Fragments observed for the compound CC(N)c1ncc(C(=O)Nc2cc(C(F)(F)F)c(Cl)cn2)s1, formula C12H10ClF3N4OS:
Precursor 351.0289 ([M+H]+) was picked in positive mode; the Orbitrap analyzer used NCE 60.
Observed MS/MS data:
# m/e,int,annotation
44.049,0.042,C2H6N+
58.995,0.368,
83.060,0.022,
86.006,0.074,C3H4NS+
112.021,1.000,C5H6NS+
127.032,0.023,
197.993,0.047,
222.988,0.180,C7H3ClF3N2O+
251.973,0.023,
280.976,0.028,
